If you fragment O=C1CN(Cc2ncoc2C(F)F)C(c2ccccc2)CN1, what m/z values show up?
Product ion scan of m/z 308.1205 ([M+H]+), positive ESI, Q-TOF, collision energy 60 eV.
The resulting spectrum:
103.054 [1.00] [C8H7+], 132.026 [0.69] [C5H4F2NO+], 120.081 [0.51] [C8H10N+], 77.039 [0.37] [C6H5+], 105.015 [0.31], 91.054 [0.28] [C7H7+], 114.035 [0.18] [C5H5FNO+], 77.020 [0.13], 117.058 [0.12], 130.065 [0.11] [C9H8N+], 93.070 [0.11] [C7H9+], 105.070 [0.10] [C8H9+]
